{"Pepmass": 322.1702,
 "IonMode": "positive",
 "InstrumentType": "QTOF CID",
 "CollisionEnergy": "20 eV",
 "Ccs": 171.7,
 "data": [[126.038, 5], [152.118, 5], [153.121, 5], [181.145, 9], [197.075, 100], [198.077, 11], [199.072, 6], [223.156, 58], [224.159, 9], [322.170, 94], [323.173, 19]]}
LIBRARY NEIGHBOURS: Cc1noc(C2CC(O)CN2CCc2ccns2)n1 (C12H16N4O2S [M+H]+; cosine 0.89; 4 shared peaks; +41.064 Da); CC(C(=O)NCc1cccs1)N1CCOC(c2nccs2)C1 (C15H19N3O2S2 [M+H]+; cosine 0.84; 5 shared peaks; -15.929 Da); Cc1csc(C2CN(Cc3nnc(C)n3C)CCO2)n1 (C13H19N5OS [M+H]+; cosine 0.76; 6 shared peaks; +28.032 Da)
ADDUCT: [M+H]+
FORMULA: C15H23N5OS
FRAGMENTS: 223.156 C11H19N4O+, 197.075 C9H13N2OS+, 181.145 C9H17N4+, 152.118 C8H14N3+, 126.038 C6H8NS+
SMILES: C(C(C)C)n1ncnc1CN1CCOC(c2nc(C)cs2)C1
NAME: 2-(4-methyl-1,3-thiazol-2-yl)-4-{[1-(2-methylpropyl)-1H-1,2,4-triazol-5-yl]methyl}morpholine
